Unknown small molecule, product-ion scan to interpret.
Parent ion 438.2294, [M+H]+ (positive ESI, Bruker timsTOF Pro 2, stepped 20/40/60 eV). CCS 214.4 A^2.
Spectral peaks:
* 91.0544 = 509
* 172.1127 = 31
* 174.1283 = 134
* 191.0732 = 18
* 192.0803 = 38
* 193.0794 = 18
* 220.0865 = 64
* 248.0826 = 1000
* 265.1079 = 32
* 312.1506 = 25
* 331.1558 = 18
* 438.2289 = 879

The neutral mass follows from [M+H]+ as 438.2294 - 1.0073 = 437.2221 Da.
Mass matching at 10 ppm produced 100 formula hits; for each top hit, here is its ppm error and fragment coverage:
C27H27N5O +1.3 ppm, 99%
C24H28FN5O2 -1.3 ppm, 99%
C25H32N3O2P -2.5 ppm, 99%
Tie-break: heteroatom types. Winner C27H27N5O (+1.3 ppm, RDBE 17); runner-up C24H28FN5O2 needs more element kinds.
Peak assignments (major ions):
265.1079 C15H13N4O+, loss of C12H15N
248.0826 C15H10N3O+, loss of C12H18N2
220.0865 C14H10N3+, loss of C13H18N2O
174.1283 C12H16N+, loss of C15H12N4O
172.1127 C12H14N+, loss of C15H14N4O
91.0544 C7H7+, loss of C20H21N5O; benzyl/tropylium
Annotated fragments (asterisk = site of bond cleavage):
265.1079 *NC(=O)c1cn(-c2ccccc2)nc1-c1cccnc1
248.0826 *C(=O)c1cn(-c2ccccc2)nc1-c1cccnc1
220.0865 *c1cn(-c2ccccc2)nc1-c1cccnc1
174.1283 *C1CCN(Cc2ccccc2)CC1
The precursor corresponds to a C27H27N5O species with structure O=C(NC1CCN(Cc2ccccc2)CC1)c1cn(-c2ccccc2)nc1-c1cccnc1.
